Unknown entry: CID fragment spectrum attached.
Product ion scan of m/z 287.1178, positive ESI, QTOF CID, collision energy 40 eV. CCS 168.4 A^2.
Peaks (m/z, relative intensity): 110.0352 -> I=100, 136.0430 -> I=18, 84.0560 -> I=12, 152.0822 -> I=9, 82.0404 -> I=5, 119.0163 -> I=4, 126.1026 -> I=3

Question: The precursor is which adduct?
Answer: [M+H]+
Question: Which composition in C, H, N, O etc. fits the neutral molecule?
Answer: C11H18N4O3S
Question: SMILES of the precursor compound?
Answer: CC(C)n1ccc(NC(=O)NC2CCS(=O)(=O)C2)n1
